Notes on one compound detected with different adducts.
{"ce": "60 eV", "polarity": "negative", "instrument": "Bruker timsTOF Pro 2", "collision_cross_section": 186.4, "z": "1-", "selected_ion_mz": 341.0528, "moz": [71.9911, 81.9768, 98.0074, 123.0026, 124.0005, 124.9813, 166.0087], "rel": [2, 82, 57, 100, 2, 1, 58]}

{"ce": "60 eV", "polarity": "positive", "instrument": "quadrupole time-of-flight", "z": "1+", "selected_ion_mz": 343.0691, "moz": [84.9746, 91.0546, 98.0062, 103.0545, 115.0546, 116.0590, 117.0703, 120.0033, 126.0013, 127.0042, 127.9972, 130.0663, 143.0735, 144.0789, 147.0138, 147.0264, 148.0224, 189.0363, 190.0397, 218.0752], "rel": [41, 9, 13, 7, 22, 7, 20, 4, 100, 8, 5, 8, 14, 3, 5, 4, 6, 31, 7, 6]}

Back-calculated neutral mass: 342.0601 from 341.0528 as [M-H]-, 342.0618 from 343.0691 as [M+H]+.
1. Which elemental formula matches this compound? C16H14N4OS2
2. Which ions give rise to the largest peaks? from the [M+H]+ precursor, 126.0013 C5H4NOS+; 117.0703 C9H9+; 115.0546 C9H7+; 98.0062 C4H4NS+; 91.0546 C7H7+
3. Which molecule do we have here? 3-methyl-N-[5-(1-phenylcyclopropyl)-1,3,4-thiadiazol-2-yl]-1,2-thiazole-4-carboxamide
4. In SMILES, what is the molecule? c1(C(=O)Nc2nnc(C3(c4ccccc4)CC3)s2)csnc1C
